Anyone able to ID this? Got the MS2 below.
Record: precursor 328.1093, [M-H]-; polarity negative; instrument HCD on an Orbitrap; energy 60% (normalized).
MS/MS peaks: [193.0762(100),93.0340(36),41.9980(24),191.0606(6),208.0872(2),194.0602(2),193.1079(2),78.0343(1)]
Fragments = 191.0606 C13H7N2-; 93.0340 C6H5O-; 41.9980 CNO-
Diagnostic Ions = 41.9980 = cyanate
Formula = C20H15N3O2
Rdbe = 15
Smiles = O=C(NNc1c2ccccc2nc2ccccc12)c1ccc(O)cc1
Name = N'-(acridin-9-yl)-4-hydroxybenzohydrazide
